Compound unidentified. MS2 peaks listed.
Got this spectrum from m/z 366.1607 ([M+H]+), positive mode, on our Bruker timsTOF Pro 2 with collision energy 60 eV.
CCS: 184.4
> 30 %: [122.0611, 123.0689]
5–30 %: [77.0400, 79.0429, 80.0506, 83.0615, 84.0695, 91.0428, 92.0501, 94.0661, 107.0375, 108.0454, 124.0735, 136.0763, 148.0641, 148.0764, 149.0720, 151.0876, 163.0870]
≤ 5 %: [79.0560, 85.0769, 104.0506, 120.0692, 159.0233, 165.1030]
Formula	C16H23N5O3S
Smiles	COc1cccc(CN2CCN(S(=O)(=O)c3cn(C)c(C)n3)CC2)n1
